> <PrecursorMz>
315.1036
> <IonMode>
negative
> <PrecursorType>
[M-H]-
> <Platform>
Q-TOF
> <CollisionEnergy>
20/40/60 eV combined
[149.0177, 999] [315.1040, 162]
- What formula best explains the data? C14H16N6OS
- What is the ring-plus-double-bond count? 10
- Give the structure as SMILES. C(=O)(NCc1nncn1C(C)C)Nc1nc2ccccc2s1
